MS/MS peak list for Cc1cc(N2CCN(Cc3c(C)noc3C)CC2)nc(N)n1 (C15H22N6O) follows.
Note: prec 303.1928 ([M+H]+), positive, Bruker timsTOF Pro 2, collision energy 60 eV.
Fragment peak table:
109.0638	100
151.0984	58
137.0825	55
108.0558	36
82.0527	36
165.1140	25
68.0496	23
83.0601	23
Ion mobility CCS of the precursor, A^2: 181.3
